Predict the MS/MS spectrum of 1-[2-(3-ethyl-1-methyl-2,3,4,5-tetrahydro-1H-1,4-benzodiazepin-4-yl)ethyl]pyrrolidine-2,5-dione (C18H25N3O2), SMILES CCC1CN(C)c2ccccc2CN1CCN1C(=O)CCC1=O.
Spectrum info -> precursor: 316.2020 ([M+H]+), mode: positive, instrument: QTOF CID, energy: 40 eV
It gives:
[[98.0601, 15];[126.0552, 100];[134.0968, 90];[159.1042, 16];[162.1282, 38];[174.1279, 15];[176.1423, 19];[183.1134, 17]]
